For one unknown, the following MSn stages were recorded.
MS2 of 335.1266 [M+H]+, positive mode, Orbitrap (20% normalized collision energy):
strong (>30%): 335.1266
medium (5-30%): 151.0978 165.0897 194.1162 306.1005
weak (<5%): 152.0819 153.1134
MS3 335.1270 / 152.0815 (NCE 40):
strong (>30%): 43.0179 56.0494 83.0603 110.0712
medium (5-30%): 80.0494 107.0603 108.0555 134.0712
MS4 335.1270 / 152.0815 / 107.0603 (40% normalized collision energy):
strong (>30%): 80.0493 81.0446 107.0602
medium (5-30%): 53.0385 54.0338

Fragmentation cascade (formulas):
C16H20ClN4O2+, minus C9H10ClNO gives C7H10N3O+, minus CH3NO gives C6H7N2+
Molecular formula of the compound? C16H19ClN4O2. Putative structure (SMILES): Cc1cc(Cl)ccc1OCC(=O)Nc1cn[nH]c1C1CCNC1.
